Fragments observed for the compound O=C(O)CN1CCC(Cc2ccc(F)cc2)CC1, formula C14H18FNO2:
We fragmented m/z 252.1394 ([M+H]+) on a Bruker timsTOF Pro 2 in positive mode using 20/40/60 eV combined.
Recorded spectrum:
252.1399	100
206.1343	67
109.0452	66
83.0293	7
96.0810	6
70.0650	6
135.0607	5
115.0545	3
133.0451	2
163.0918	2
Ion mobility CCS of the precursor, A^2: 162.1
